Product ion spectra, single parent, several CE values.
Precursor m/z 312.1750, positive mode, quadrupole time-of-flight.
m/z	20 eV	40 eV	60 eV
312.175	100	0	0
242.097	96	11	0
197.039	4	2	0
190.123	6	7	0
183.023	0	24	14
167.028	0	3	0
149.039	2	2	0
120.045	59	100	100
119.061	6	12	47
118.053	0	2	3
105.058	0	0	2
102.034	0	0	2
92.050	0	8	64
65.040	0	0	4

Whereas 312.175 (C15H26N3O2S+) is the most intense fragment under gentle conditions, 120.045 (C7H6NO+) prevails under harsh ones.
Which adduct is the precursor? [M+H]+. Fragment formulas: 242.097 C10H16N3O2S+, 120.045 C7H6NO+, 92.050 C6H6N+. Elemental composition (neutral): C15H25N3O2S. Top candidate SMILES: CN(C)S(C)(=O)=NC(=O)c1ccc(NCC(C)(C)C)cc1.
